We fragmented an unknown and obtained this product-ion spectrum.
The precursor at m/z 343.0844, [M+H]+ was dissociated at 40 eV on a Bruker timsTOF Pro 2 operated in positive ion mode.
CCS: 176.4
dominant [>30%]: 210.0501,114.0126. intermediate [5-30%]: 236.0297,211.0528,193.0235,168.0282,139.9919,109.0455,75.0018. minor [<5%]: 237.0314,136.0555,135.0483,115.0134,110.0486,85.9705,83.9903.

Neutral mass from [M+H]+: 343.0844 - 1.0073 = 342.0771 Da.
Formula: C14H13F3N4OS, +2.7 ppm, RDBE 9 (one of 103 candidates at 10 ppm).
Candidate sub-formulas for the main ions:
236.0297 C10H7FN3OS+, loss of C4H7F2N
210.0501 C9H9FN3S+, loss of C5H5F2NO
193.0235 C9H6FN2S+, loss of C5H8F2N2O
139.9919 C4H2N3OS+, loss of C10H12F3N
114.0126 C3H4N3S+, loss of C11H10F3NO
Fragment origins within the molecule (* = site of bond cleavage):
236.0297 *C(=O)Nc1nnc(Cc2ccccc2F)s1
210.0501 *Nc1nnc(Cc2ccccc2F)s1
193.0235 *c1nnc(Cc2ccccc2F)s1
139.9919 *Cc1nnc(NC(*)=O)s1
Formula C14H13F3N4OS - structure O=C(Nc1nnc(Cc2ccccc2F)s1)NC1(C(F)F)CC1.
